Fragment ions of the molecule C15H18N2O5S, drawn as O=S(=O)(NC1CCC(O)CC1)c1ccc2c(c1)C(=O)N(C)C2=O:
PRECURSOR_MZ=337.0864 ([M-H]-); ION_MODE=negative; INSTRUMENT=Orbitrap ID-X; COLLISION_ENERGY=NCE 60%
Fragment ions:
63.962 15 O2S-
64.970 5 HO2S-
134.061 2 C8H8NO-
160.027 25
161.011 4
174.056 34
175.051 100
176.035 10
178.051 7
179.004 3 C8H5NO2S-
188.071 3
199.051 4
201.066 46
